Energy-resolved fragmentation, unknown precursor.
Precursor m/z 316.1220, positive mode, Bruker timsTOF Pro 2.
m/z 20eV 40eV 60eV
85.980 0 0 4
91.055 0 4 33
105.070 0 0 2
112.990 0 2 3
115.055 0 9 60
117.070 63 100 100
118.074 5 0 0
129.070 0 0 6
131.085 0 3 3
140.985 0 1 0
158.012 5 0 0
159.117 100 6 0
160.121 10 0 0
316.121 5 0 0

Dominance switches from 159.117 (C12H15+) to 117.070 (C9H9+) across the collision energy range.
Which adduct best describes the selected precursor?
[M+H]+
Elemental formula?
C17H18ClN3O
Compound:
5-chloro-N-[(1R)-1-(1,2,3,4-tetrahydronaphthalen-1-yl)ethyl]pyrimidine-4-carboxamide
Which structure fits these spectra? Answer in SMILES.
c1ncc(Cl)c(C(=O)NC(C)C2CCCc3ccccc32)n1
